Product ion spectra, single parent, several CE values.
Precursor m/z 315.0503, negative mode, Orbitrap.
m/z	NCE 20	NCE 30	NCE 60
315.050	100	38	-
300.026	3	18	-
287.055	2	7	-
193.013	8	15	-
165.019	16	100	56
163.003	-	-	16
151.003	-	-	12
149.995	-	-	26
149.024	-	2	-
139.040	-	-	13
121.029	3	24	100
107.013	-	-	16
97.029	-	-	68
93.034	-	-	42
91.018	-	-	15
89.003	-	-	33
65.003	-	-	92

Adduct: [M-H]-
Formula: C16H12O7
Class: Phenylpropanoids and polyketides > Flavonoids > Flavones
Np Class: Shikimates and Phenylpropanoids / Flavonoids
Name: Rhamnetin
Smiles: COc1cc(O)c2c(=O)c(O)c(-c3ccc(O)c(O)c3)oc2c1
Reported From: Vellozia streptophylla, Chromolaena odorata, among others
